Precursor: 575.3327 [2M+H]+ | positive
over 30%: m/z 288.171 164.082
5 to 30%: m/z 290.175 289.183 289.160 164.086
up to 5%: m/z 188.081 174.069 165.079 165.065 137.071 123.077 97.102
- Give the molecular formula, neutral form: C16H21N3O2
- Fragmentation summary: 288.171 C16H22N3O2+; 188.081 C10H10N3O+; 164.082 C8H10N3O+
- Title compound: N-(3-methyl-2-oxo-2,3-dihydro-1H-1,3-benzodiazol-5-yl)cycloheptanecarboxamide
- Report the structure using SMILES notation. Cn1c(=O)[nH]c2ccc(NC(=O)C3CCCCCC3)cc21
- Which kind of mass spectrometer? Bruker timsTOF Pro 2
- Which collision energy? 60 eV
- CCS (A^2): 253.6
